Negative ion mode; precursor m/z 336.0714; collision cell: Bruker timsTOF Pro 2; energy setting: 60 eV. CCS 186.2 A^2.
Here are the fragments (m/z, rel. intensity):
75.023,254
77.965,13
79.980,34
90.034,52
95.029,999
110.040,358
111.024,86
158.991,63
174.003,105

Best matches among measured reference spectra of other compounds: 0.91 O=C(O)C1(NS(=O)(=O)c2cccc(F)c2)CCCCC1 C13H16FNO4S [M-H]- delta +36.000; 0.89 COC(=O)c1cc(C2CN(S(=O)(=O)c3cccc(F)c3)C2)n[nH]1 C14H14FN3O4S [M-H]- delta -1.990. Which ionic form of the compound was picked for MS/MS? [M-H]-. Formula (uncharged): C16H16FNO4S. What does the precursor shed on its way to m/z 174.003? C10H10O2. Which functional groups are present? carboxylic acid; sulfonamide; benzene ring; aryl fluoride. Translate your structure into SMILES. O=C(O)C(CCc1ccccc1)NS(=O)(=O)c1cccc(F)c1.
